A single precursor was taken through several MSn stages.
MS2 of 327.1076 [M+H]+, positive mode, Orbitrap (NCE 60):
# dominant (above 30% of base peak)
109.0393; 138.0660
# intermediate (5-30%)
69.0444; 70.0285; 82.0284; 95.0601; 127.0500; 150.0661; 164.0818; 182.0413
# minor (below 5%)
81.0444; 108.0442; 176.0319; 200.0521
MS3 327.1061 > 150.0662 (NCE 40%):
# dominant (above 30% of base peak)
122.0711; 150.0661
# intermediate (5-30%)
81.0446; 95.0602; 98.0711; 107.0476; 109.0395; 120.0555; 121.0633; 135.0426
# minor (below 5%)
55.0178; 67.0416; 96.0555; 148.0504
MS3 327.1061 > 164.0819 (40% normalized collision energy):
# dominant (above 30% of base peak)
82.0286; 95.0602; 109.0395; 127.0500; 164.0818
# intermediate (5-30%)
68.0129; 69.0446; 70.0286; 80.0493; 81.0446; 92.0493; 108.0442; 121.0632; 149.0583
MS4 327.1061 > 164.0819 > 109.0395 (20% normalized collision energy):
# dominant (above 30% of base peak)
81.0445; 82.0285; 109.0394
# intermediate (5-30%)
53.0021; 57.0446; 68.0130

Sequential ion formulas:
C14H14F3N4O2+ -(C7H6F3NO)-> C7H8N3O+
C14H14F3N4O2+ -(C6H4F3NO)-> C8H10N3O+ -(C3H5N)-> C5H5N2O+
Proposed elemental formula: C14H13F3N4O2. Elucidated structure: COc1ccnc(N2CC(Oc3ccnc(C(F)(F)F)c3)C2)n1.
